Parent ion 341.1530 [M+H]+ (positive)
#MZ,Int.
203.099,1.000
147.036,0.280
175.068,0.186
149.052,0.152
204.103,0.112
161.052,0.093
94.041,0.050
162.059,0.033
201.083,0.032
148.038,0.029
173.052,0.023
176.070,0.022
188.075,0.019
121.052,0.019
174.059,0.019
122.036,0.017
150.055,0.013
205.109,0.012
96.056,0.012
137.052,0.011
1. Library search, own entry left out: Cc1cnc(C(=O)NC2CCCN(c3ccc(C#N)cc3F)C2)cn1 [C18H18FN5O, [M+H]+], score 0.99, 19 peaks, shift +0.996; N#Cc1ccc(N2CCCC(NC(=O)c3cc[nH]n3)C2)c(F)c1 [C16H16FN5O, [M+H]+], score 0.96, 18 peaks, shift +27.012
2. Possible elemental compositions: C14H26F2N2OS2 (+0.8 ppm), C15H22FN4O2P (-2.1 ppm), C17H17FN6O (+2.8 ppm), C22H19F3 (+5.4 ppm), C20H16N6 (+6.1 ppm); 58 CHNOPSFCl formulas within 10 ppm
3. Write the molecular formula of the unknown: C17H17FN6O
4. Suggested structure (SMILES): N#Cc1ccc(N2CCCC(NC(=O)c3nccnc3N)C2)c(F)c1
5. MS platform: Bruker timsTOF Pro 2
6. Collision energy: 40 eV
7. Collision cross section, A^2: 171.2
